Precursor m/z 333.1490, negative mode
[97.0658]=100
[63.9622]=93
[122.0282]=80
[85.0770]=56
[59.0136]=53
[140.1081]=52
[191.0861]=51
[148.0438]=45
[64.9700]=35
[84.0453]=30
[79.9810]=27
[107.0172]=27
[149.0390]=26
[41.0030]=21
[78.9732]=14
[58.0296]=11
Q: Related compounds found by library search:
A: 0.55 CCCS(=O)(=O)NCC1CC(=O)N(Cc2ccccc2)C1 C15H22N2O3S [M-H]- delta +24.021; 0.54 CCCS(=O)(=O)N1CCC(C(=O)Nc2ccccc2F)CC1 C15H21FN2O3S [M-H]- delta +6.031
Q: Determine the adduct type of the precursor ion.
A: [M-H]-
Q: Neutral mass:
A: 334.1562
Q: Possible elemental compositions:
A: C14H26N2O5S (+0.1 ppm), C12H20F2N6O3 (-0.7 ppm), C17H23ClN4O (+0.7 ppm), C17H25F3OS (-4.6 ppm); 23 CHNOPSFCl formulas within 5 ppm
Q: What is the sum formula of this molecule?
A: C14H26N2O5S
Q: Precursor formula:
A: C14H25N2O5S-
Q: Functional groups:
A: carboxylic acid; amide; sulfonamide; piperazine
Q: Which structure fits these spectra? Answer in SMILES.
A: CCCS(=O)(=O)N1CCN(C(=O)CC(C)(C)CC(=O)O)CC1
Q: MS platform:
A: Orbitrap ID-X
Q: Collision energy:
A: NCE 60%
